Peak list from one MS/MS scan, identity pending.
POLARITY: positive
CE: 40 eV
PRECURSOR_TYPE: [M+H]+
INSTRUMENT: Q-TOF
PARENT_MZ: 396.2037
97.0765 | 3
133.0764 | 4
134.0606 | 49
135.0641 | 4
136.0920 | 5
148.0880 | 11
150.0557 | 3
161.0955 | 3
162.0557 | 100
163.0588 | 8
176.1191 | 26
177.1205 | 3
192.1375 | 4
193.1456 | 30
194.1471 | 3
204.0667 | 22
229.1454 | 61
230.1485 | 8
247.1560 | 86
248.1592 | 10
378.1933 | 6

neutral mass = 395.1957
precursor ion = C21H26N5O3+
fragments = 247.1560 C13H19N4O+; 229.1454 C13H17N4+; 193.1456 C10H17N4+; 162.0557 C9H8NO2+; 134.0606 C8H8NO+
formula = C21H25N5O3
rdbe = 12
groups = amide; lactam; tertiary amine; aniline nitrogen; benzene ring; pyridine; piperazine
smiles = c1nc(NC(=O)CCN2C(=O)COc3ccccc32)ccc1N1CCN(C)CC1
